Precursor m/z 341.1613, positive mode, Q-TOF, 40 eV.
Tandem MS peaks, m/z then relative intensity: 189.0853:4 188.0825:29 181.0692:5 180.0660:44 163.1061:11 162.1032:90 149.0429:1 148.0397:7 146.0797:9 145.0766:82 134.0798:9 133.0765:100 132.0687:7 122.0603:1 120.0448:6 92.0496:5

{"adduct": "[M+H]+", "formula": "C18H20N4O3", "smiles": "COC(=O)c1c(C)[nH]c(C(=O)NCCc2nc3ccccc3[nH]2)c1C"}
